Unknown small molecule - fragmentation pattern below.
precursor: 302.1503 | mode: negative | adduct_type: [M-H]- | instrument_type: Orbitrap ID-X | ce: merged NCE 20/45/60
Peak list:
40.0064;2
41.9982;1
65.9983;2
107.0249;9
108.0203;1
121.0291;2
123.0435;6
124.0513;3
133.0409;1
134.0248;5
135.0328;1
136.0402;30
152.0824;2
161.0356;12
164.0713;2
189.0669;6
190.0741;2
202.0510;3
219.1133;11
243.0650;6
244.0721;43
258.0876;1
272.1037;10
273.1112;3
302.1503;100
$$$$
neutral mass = 303.1583
precursor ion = C16H20N3O3-
fragments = 272.1037 C14H14N3O3-, 244.0721 C12H10N3O3-, 107.0249 C5H3N2O-
formula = C16H21N3O3
rdbe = 8
groups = aniline nitrogen, benzene ring, pyrimidine
smiles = c1c(CNc2nc(=O)cc(C)[nH]2)ccc(OCC)c1OCC
